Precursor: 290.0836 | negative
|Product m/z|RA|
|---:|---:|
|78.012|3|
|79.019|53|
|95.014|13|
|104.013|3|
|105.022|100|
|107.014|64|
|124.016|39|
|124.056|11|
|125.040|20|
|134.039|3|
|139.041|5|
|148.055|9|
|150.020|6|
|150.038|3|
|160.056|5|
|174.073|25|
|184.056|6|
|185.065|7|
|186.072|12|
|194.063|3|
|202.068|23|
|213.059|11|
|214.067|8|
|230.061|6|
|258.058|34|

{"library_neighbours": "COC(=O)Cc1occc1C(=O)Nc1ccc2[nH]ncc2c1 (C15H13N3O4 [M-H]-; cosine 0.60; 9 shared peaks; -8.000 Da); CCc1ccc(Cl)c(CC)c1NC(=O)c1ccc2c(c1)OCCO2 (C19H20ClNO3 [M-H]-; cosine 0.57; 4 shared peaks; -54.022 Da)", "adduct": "[M-H]-", "candidate_formulas": "C15H14FNO4 (+0.7 ppm), C12H19Cl2N3O (+1.2 ppm), C8H19F2N3O2S2 (+7.6 ppm); 37 CHNOPSFCl formulas within 10 ppm", "formula": "C15H14FNO4", "precursor_ion": "C15H13FNO4-", "smiles": "COC(=O)Cc1occc1C(=O)Nc1ccc(C)c(F)c1", "instrument": "Bruker timsTOF Pro 2", "collision_energy": "40 eV", "ccs": "163.9"}
